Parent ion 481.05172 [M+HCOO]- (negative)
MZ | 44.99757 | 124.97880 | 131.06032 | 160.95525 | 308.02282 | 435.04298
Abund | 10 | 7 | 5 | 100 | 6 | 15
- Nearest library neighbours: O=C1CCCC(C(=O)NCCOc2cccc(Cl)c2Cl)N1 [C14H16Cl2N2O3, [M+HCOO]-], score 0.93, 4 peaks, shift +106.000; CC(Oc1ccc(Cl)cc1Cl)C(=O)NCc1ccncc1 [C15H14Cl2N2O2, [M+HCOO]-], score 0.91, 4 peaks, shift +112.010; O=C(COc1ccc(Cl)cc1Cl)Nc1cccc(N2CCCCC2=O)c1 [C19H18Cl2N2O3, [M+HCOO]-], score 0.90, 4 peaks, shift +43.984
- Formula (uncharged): C19H18Cl2N4O2S
- Enter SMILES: CSc1nnc(CNC(=O)COc2ccc(Cl)cc2Cl)n1-c1cccc(C)c1
- Instrument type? Orbitrap ID-X
- Collision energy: stepped or merged NCE 15/20/60
